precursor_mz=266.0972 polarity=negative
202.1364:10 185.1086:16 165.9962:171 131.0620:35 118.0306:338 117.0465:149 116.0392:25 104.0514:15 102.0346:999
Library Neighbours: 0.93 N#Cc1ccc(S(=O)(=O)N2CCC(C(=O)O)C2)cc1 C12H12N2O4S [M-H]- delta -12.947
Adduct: [M-H]-
Candidate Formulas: C10H11F2N7 (+0.3 ppm), C12H14F5N (-0.6 ppm), C12H17N3O2S (+1.2 ppm), C11H19ClFNO3 (+2.7 ppm); 20 CHNOPSFCl formulas within 10 ppm
Formula: C12H17N3O2S
Rdbe: 6
Smiles: C(NS(=O)(=O)c1ccc(C#N)cc1)C(N)CCC
Instrument: Bruker timsTOF Pro 2
Collision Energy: 40 eV
Ccs: 162.8
